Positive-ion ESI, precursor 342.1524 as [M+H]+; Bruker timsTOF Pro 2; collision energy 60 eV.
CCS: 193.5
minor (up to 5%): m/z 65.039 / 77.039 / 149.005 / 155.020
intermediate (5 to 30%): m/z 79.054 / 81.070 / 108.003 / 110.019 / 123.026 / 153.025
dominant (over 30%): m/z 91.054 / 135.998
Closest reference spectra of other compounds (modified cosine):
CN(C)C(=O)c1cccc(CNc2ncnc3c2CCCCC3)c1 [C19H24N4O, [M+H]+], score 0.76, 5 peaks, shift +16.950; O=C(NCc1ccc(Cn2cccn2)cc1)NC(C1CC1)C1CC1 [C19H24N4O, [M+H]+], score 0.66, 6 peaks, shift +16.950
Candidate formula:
C20H23NO2S
Molecular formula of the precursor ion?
C20H24NO2S+
Annotated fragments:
153.025 C7H7NOS+; 135.998 C7H4OS+; 91.054 C7H7+
From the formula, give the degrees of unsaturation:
10
Give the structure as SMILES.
O=C(NC1CCC(O)CC1)c1ccc(SCc2ccccc2)cc1
